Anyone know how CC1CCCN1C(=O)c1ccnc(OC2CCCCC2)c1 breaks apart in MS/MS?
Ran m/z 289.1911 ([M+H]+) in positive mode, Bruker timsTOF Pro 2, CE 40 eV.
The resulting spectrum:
strong	207.113 [C11H15N2O2+]
medium	84.081 [C5H10N+]; 96.045 [C5H6NO+]; 122.025 [C6H4NO2+]; 124.040 [C6H6NO2+]; 165.067 [C8H9N2O2+]; 189.103 [C11H13N2O+]
weak	112.076 [C6H10NO+]; 137.072 [C7H9N2O+]; 139.051; 151.051 [C7H7N2O2+]
